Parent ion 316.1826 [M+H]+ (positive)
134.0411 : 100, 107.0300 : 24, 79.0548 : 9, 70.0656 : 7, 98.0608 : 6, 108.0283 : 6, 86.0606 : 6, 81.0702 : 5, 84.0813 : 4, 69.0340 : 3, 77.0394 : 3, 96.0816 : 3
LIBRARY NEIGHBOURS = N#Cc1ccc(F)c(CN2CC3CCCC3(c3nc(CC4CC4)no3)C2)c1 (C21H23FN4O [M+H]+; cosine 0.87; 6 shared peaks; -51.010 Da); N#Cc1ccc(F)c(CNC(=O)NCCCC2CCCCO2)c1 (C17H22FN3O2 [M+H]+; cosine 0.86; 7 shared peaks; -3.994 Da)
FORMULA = C18H22FN3O
PRECURSOR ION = C18H23FN3O+
DIAGNOSTIC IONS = 84.0813 = tetrahydropyridinium (piperidine type); 70.0656 = pyrrolinium (proline/pyrrolidine immonium)
SMILES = N#Cc1ccc(CN2CCCCC2CN2CCCC2=O)cc1F
INSTRUMENT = Bruker timsTOF Pro 2
COLLISION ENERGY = 60 eV
CCS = 175.8
